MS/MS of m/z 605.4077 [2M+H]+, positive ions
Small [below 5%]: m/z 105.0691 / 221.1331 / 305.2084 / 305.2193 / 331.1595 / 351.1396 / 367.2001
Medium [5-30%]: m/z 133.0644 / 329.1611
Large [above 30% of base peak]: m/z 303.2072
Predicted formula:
C18H26N2O2
Peak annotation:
303.2072 C18H27N2O2+; 133.0644 C9H9O+
Substructure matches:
amide, tertiary amine, benzene ring, piperazine
Structural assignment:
Cc1ccc(C(=O)N2CCN(C3CCOCC3)CC2)c(C)c1
Instrument:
Bruker timsTOF Pro 2
CE:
stepped 20/40/60 eV
Collision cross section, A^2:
255.4
